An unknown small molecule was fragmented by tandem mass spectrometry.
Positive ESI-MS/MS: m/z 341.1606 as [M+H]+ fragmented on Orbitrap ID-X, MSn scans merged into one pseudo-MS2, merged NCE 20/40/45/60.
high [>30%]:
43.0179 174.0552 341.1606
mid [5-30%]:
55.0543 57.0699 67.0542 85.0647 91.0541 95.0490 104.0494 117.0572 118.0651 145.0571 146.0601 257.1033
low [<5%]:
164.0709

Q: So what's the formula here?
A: C18H20N4O3
Q: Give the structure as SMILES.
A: O=C1CCc2cc(C(=O)Nc3cnn(CC4CCCO4)c3)ccc2N1
